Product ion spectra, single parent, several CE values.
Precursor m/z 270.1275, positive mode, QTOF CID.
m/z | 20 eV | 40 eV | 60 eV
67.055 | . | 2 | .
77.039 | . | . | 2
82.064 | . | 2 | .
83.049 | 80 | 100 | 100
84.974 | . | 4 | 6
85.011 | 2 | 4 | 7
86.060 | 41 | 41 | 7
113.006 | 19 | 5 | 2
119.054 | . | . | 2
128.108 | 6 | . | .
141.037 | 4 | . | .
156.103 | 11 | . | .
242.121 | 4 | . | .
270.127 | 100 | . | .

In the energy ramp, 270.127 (C12H20N3O2S+) starts as the base peak and 83.049 (C5H7O+) ends as it.
{"adduct": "[M+H]+", "fragments": "156.103 C8H14NO2+, 86.060 C4H8NO+, 83.049 C5H7O+", "formula": "C12H19N3O2S", "smiles": "CCc1nnsc1C(=O)N(CC)CC1CCOC1"}
